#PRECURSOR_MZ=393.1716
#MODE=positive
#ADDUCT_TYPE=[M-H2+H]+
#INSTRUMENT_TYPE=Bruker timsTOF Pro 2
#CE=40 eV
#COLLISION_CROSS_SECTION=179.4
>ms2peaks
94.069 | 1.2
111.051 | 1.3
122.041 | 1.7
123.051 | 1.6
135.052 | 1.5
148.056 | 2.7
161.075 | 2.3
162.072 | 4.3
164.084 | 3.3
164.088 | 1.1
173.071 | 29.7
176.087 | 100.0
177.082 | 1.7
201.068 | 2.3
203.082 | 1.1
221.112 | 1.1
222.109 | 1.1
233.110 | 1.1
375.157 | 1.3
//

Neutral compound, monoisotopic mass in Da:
394.1805
Top-ranked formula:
C22H23FN4O2
What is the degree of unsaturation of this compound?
13
SMILES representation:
Cc1cccc2c(=O)n(CC(=O)NCC3CCN(c4ccc(F)cc4)C3)cnc12
